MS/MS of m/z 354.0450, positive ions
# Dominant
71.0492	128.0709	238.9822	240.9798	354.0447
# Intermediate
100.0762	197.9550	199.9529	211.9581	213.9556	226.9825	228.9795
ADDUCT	[M+H]+
NEUTRAL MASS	353.0375
FORMULA	C14H16BrN3O3
GROUPS	methoxy; primary amine; benzene ring; aryl bromide
SMILES	COc1ccc(Br)cc1-c1noc(C2OCCC2CN)n1
NAME	1-[(2S,3S)-2-[3-(5-bromo-2-methoxyphenyl)-1,2,4-oxadiazol-5-yl]oxolan-3-yl]methanamine
INSTRUMENT	Bruker timsTOF Pro 2
COLLISION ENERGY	stepped 20/40/60 eV
CCS	175.2
